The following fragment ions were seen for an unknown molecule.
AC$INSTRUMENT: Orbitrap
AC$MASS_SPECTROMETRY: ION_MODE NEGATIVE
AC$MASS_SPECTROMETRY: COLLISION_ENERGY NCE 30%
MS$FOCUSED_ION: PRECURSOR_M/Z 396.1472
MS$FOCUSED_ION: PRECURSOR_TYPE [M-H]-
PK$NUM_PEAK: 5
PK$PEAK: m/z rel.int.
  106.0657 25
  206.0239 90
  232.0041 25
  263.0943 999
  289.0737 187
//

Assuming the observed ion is [M-H]-, M is 396.1472 + 1.0073 = 397.1545 Da.
Elemental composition C22H24ClN3O2 (-3.1 ppm, RDBE 12), picked from 54 formulas within 5 ppm.
Breaking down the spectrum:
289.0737 C15H14ClN2O2-, loss of C7H9N
263.0943 C14H16ClN2O-, loss of C8H7NO
Product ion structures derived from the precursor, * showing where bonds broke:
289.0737 *C(=O)CCc1nc2cc(Cl)ccc2n(CC(C)C)c1=O
263.0943 *CCc1nc2cc(Cl)ccc2n(CC(C)C)c1=O
So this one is 3-(7-chloro-4-isobutyl-3-oxo-3,4-dihydro-2-quinoxalinyl)-N-(3-methylphenyl)propanamide, C22H24ClN3O2, with SMILES Cc1cccc(NC(=O)CCc2nc3cc(Cl)ccc3n(CC(C)C)c2=O)c1.
